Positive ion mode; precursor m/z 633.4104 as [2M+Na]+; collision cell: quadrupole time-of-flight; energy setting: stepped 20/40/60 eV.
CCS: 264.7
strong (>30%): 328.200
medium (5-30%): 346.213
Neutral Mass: 305.2103
Formula: C17H27N3O2
Fragments: 328.200 C17H27N3NaO2+
Rdbe: 6
